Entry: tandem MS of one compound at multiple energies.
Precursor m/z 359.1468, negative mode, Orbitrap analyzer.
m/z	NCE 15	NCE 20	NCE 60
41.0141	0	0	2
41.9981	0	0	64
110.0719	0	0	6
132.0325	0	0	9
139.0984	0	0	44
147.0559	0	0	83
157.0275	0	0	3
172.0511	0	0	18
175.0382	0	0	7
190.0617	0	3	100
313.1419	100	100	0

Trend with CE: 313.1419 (C15H17N6O2-) dominant early, 190.0617 (C9H8N3O2-) dominant late.
{"adduct": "[M+HCOO]-", "fragments": "313.1419 C15H17N6O2-, 190.0617 C9H8N3O2-, 172.0511 C9H6N3O-, 147.0559 C8H7N2O-, 139.0984 C6H11N4-, 41.9981 CNO-", "formula": "C15H18N6O2", "smiles": "CC(C)c1n[nH]c(CNC(=O)c2ccc3[nH]c(=O)n(C)c3c2)n1"}
